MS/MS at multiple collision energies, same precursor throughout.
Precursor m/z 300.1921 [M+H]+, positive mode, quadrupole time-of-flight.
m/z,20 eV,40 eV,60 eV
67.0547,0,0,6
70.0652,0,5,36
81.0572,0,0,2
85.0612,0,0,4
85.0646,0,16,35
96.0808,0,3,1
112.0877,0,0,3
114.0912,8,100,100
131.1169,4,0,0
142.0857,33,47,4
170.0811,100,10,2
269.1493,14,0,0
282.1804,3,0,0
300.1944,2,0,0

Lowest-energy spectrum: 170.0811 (C8H12NO3+) on top. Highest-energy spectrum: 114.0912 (C6H12NO+) on top.
{"formula": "C14H25N3O4", "smiles": "CNC(=O)C(C)(C)CNC(=O)CN1CCCCC(O)C1=O"}
